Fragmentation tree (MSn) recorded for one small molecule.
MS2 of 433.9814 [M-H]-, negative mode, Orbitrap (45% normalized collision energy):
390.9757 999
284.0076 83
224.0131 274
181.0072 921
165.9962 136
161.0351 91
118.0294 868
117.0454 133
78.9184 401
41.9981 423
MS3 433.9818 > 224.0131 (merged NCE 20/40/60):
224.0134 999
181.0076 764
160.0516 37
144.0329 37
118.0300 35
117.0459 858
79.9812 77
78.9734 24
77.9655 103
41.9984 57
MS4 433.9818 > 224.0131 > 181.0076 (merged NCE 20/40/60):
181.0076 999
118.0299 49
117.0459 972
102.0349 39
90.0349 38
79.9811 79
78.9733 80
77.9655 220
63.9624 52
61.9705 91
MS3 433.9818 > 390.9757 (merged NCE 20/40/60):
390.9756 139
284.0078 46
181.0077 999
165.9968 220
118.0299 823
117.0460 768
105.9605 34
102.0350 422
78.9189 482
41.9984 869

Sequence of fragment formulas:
C17H13BrN3O4S- -(C9H7BrO)-> C8H6N3O3S- -(CHNO)-> C7H5N2O2S-
C17H13BrN3O4S- -(CHNO)-> C16H12BrN2O3S-
Deduce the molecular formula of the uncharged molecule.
C17H14BrN3O4S
Annotation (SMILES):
Cc1cc(Br)ccc1CC(=O)NS(=O)(=O)c1cccc(-c2nnco2)c1
